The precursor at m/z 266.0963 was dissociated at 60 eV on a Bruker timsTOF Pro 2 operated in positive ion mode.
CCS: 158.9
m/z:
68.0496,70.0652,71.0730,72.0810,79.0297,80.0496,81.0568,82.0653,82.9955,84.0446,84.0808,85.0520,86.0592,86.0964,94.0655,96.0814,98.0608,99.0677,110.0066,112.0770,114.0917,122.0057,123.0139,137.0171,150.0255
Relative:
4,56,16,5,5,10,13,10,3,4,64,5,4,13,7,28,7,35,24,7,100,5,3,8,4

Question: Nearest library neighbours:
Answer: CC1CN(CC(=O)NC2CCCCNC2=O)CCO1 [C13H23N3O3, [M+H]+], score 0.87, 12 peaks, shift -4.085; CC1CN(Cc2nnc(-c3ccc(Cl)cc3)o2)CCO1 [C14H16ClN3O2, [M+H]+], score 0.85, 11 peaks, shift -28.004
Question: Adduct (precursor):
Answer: [M+H]+
Question: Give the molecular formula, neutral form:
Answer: C12H15N3O2S
Question: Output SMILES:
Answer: CC1CN(CC(=O)Nc2sccc2C#N)CCO1
